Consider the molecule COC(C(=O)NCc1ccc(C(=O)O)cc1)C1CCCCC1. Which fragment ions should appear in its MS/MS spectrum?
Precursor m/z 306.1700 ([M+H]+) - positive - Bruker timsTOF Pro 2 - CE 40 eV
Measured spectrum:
	67.0545  7
	77.0384  3
	79.0544  3
	81.0698  3
	93.0703  3
	95.0859  63
	107.0497  47
	135.0447  100
Ion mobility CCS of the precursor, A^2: 176.7
